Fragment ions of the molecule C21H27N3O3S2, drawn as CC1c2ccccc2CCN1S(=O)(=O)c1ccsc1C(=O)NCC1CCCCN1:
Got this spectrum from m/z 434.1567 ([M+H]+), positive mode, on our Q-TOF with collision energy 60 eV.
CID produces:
m/z	height
98.097	999
131.087	784
91.055	570
287.053	564
81.071	315
129.071	204
116.063	167
84.082	156
269.042	154
79.056	146
110.991	136
130.068	129
Collision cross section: 195.1
